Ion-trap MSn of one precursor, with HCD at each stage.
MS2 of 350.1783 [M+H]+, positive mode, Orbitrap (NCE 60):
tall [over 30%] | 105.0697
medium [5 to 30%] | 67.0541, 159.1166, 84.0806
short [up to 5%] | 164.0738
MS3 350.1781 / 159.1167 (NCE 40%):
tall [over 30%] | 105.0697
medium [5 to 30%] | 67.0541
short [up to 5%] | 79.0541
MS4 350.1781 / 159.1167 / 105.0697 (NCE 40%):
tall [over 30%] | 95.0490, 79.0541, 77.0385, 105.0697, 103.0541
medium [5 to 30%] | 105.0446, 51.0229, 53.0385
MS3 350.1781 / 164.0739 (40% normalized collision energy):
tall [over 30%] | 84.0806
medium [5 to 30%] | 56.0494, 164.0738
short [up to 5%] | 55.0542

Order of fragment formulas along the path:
C19H28NO3S+, minus C7H13NO3S gives C12H15+, minus C4H6 gives C8H9+
C19H28NO3S+, minus C13H14O gives C6H14NO2S+
Elemental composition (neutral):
C19H27NO3S
Proposed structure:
Cc1cccc(C2(C(=O)N3CCCC(S(C)(=O)=O)C3)CCCC2)c1
